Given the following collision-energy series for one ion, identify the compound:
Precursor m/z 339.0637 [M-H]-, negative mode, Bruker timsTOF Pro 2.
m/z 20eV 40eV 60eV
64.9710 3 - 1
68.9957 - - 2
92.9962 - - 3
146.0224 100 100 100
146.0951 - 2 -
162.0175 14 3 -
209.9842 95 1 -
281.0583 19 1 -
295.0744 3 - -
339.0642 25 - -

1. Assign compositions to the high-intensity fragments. 281.0583 C10H12F3N2O2S-, 209.9842 C6H3F3NO2S-, 146.0224 C6H3F3N-
2. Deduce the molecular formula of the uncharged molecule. C12H15F3N2O4S
3. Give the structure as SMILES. CCC(C)N(CC(=O)O)S(=O)(=O)c1cccnc1C(F)(F)F
